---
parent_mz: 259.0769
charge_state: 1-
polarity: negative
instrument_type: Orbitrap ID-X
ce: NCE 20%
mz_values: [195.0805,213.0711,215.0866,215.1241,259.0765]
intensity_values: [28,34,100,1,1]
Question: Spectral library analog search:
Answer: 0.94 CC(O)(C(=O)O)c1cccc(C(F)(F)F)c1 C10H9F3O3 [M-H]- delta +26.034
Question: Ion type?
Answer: [M-H]-
Question: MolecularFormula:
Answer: C15H13FO3
Question: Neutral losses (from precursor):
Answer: CO2 (carbon dioxide) to 215.0866, CH2O2 (formic acid (or H2O + CO)) to 213.0711
Question: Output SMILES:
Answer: CC(O)(C(=O)O)c1ccc(-c2ccccc2)c(F)c1
